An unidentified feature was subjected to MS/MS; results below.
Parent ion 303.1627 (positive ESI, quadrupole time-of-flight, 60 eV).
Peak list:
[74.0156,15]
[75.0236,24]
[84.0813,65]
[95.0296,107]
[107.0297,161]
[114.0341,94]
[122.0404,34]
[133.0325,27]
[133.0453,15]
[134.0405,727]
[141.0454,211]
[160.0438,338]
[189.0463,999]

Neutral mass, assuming [M+H]+: 303.1627 - 1.0073 = 302.1554 Da.
Accurate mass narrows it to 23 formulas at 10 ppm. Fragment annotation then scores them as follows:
C18H23ClN2 +1.5 ppm, 50%
C16H19FN4O +3.8 ppm, 100%
C8H23FN6O3S +5.9 ppm, 58%
C9H16F2N10 +8.9 ppm, 54%
C11H22N6O2S +9.7 ppm, 44%
Formula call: C16H19FN4O | +3.8 ppm | RDBE 9
How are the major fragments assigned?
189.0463 C10H6FN2O+, loss of C6H14N2
160.0438 C9H5FN2+, loss of C7H15N2O
95.0296 C6H4F+, loss of C10H16N4O
84.0813 C5H10N+, loss of C11H10FN3O; tetrahydropyridinium (piperidine type)
Product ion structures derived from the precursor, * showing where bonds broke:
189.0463 *C(=O)c1ccn(-c2ccccc2F)n1
160.0438 *c1ccn(-c2ccccc2F)n1
95.0296 *c1ccccc1F
84.0813 *C1CCNCC1
The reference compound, CN(C(=O)c1ccn(-c2ccccc2F)n1)C1CCNCC1, has the formula C16H19FN4O.
